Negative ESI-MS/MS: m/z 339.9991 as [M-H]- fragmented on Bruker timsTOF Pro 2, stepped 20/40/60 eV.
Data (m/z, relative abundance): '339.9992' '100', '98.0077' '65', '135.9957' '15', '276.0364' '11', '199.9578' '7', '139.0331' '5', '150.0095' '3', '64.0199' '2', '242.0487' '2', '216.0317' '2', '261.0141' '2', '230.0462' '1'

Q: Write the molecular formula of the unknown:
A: C13H12ClN3O2S2
Q: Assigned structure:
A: Cc1cnc(C(C)NS(=O)(=O)c2cc(Cl)ccc2C#N)s1
